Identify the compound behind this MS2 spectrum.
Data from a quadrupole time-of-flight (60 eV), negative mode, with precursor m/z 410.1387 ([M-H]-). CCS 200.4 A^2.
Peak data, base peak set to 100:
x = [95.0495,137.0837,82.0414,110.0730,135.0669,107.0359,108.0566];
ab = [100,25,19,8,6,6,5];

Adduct [M-H]- -> M = 410.1387 + 1.0073 = 411.1460 Da
Searched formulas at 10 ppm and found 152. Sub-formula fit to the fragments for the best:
C20H22N5O3P -0.1 ppm, 100%
C21H22ClN5O2 -0.6 ppm, 100%
C18H25N3O6S -1.0 ppm, 100%
C16H23Cl2N9 +1.5 ppm, 100%
The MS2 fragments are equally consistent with C21H22ClN5O2 and with C16H23Cl2N9; C21H22ClN5O2 is the formula (-0.6 ppm, RDBE 13).
My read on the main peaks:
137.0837 C6H9N4-, loss of C15H12ClNO2
135.0669 C6H7N4-, loss of C15H14ClNO2
110.0730 C5H8N3-, loss of C16H13ClN2O2
95.0495 C6H7O-, loss of C15H14ClN5O
82.0414 C3H4N3-, loss of C18H17ClN2O2
Correct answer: COc1ccccc1C(NC(=O)N1CCn2nc(C)nc2C1)c1ccccc1Cl with formula C21H22ClN5O2
